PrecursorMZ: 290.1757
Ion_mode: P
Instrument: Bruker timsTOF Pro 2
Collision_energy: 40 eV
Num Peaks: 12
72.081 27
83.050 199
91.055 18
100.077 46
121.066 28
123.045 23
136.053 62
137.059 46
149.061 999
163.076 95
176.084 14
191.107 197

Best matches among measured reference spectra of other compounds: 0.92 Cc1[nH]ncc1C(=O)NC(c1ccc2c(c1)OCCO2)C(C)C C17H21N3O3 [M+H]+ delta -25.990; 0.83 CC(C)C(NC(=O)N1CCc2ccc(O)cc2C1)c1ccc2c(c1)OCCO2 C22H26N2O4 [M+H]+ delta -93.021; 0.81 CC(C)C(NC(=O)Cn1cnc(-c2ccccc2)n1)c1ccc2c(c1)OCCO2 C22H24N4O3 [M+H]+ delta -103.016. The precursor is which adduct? [M+H]+. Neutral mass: 289.1678. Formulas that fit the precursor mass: C17H23NO3 (+2.2 ppm), C15H25F2NS (+2.9 ppm), C12H23F4NO2 (+6.7 ppm); 11 CHNOPSFCl formulas within 10 ppm. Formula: C17H23NO3. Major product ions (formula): 191.107 C12H15O2+; 163.076 C10H11O2+; 149.061 C9H9O2+; 137.059 C8H9O2+; 136.053 C8H8O2+; 100.077 C5H10NO+; 83.050 C5H7O+. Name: N-[2-(2,3-dihydro-1,4-benzodioxin-6-yl)-2-methylpropyl]-2-methylcyclopropane-1-carboxamide. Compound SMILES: CC1CC1C(=O)NCC(C)(C)c1ccc2c(c1)OCCO2.
